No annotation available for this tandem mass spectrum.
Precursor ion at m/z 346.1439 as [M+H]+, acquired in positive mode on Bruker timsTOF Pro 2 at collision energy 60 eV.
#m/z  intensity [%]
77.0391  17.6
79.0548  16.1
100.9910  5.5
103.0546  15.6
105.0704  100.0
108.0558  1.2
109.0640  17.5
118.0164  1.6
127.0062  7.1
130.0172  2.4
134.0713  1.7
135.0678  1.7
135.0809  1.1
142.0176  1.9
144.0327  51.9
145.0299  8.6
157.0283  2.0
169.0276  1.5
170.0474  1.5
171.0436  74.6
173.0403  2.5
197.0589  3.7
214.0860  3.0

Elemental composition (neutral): C17H20ClN5O. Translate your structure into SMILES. Cc1ccccc1CC(=O)N1CCN(c2ncnc(N)c2Cl)CC1.
